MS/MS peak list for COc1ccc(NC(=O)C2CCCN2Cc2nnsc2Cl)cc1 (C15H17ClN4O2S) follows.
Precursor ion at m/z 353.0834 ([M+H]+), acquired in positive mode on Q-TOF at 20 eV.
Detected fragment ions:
1) 70.066,6
2) 104.957,24
3) 122.061,5
4) 124.076,5
5) 166.033,3
6) 174.014,20
7) 191.118,3
8) 201.103,4
9) 202.020,100
10) 203.119,5
11) 215.119,14
12) 216.126,14
13) 217.134,10
14) 219.113,18
15) 233.129,9
16) 261.106,15
17) 289.101,15
18) 325.078,3
19) 353.084,24
